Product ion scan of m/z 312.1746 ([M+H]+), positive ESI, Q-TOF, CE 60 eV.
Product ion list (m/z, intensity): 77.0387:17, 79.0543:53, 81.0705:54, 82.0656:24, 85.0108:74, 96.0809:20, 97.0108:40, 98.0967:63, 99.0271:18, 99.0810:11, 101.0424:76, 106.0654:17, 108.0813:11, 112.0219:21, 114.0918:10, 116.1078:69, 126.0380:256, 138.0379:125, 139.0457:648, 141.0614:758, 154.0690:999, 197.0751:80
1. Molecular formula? C15H25N3O2S
2. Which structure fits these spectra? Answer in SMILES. CCc1nc(CCNC(=O)N2CCC(C)C2CO)sc1C
